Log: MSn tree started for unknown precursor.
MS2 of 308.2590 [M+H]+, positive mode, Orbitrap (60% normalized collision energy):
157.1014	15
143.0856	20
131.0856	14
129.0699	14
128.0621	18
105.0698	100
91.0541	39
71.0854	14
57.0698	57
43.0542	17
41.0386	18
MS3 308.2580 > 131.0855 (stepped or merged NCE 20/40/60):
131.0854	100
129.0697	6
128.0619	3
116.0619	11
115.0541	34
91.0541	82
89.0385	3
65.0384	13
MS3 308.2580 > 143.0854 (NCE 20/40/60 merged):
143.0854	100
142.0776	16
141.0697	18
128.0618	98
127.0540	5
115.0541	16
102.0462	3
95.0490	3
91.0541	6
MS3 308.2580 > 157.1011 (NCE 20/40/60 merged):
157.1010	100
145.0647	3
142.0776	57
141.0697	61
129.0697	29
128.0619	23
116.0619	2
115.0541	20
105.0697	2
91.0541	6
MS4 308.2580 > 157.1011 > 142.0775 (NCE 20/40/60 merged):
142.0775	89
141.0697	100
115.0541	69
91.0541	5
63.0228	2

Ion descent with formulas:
C19H34NO2+ -(C9H23NO2)-> C10H11+
C19H34NO2+ -(C8H23NO2)-> C11H11+
C19H34NO2+ -(C7H21NO2)-> C12H13+ -(CH3)-> C11H10+
Proposed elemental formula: C19H33NO2
Inferred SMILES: c1(CCC(N)(CO)CO)ccc(CCCCCCCC)cc1
Proposed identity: Fingolimod
